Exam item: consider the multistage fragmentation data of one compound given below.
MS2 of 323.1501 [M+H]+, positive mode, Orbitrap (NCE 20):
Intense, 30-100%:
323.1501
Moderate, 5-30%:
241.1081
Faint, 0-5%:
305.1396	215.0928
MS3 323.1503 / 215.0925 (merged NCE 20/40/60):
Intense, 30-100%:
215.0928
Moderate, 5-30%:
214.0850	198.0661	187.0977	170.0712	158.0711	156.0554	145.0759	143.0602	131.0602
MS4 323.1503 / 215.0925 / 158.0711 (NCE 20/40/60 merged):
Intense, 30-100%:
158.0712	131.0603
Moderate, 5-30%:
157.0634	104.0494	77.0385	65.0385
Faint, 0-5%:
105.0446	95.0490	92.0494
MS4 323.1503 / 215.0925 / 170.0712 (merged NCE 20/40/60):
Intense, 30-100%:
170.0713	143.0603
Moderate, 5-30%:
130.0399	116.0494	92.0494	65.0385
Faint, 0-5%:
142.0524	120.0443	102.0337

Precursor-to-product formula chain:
C18H19N4O2+, minus C7H8O gives C11H11N4O+, minus C2H3NO gives C9H8N3+
C18H19N4O2+, minus C7H8O gives C11H11N4O+, minus CH3NO gives C10H8N3+
Question: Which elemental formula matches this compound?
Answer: C18H18N4O2
Question: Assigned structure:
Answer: CC(Cc1ccco1)N1CC(O)=C(c2nc3ccccc3[nH]2)C1=N
